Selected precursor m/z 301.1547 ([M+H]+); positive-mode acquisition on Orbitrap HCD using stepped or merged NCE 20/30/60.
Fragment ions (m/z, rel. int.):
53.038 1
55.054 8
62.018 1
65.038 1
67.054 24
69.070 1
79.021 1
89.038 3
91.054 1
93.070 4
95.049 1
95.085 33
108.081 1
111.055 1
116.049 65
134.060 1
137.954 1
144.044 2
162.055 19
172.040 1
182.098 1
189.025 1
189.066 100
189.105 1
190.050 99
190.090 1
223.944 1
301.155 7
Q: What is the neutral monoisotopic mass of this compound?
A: 300.1474
Q: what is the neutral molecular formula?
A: C17H20N2O3
Q: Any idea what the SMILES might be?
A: O=C(NC1CCC(CO)CC1)c1coc(-c2ccccc2)n1
